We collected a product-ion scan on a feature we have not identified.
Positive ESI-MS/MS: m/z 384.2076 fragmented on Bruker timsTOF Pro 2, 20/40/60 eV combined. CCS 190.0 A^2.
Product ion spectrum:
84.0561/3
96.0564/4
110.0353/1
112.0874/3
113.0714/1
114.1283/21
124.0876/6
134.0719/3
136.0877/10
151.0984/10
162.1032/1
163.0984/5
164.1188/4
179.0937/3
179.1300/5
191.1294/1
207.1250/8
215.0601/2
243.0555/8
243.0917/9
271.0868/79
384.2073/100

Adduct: [M+H]+
Formula: C17H29N5O3S
Smiles: CCn1nccc1N1CCCC(NS(=O)(=O)N2CC(C)CC(C)C2)C1=O
